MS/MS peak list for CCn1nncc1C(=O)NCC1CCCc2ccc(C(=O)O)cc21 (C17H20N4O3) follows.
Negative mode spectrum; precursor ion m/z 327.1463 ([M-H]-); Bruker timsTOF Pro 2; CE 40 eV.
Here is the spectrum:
strong (>30%): 186.093
medium (5-30%): 230.083 255.126
weak (<5%): 175.076 68.050 131.088 143.087 187.077 184.077
